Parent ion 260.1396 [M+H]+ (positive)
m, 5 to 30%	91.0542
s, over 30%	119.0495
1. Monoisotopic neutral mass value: 259.1321
2. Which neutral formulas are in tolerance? C14H17N3O2 (+1.0 ppm), C7H17N9S (-1.7 ppm), C12H22NO3P (-5.4 ppm), C13H22ClNO2 (-6.1 ppm), C8H19F2N3O4 (-7.9 ppm); 12 CHNOPSFCl formulas within 10 ppm
3. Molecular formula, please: C14H17N3O2
4. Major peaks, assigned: 119.0495 C8H7O+, 91.0542 C7H7+
5. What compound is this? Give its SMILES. Cc1noc(C(C)(C)NC(=O)c2ccccc2C)n1
6. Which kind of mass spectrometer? Bruker timsTOF Pro 2
7. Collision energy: 20 eV
8. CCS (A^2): 157.9
